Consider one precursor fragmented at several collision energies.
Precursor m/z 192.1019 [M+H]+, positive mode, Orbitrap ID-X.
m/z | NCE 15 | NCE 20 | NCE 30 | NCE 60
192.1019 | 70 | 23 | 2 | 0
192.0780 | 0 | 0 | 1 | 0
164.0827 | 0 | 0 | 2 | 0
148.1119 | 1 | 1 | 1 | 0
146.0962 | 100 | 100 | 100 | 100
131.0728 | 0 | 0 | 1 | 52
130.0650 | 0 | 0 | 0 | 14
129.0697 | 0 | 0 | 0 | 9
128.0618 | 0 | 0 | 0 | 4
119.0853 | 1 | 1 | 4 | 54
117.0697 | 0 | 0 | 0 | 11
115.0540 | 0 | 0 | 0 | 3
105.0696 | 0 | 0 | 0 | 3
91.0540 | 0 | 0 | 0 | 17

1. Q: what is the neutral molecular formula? C11H13NO2
2. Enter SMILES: Cc1cccc2c1CCNC2C(=O)O
3. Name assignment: 5-methyl-1,2,3,4-tetrahydroisoquinoline-1-carboxylic acid
